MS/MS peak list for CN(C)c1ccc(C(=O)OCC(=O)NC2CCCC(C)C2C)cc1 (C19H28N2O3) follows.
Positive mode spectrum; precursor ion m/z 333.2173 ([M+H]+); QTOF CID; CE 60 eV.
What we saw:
abundant [30-100%]: 134.0604 [C8H8NO+] 151.0634 [C8H9NO2+]. less abundant [5-30%]: 77.0386 [C6H5+] 79.0542 [C6H7+] 106.0653 [C7H8N+] 150.0555 [C8H8NO2+] 166.0865 [C9H12NO2+]. low abundance [0-5%]: 81.0701 [C6H9+] 120.0804 [C8H10N+] 148.0762 [C9H10NO+] 164.0709 [C9H10NO2+].
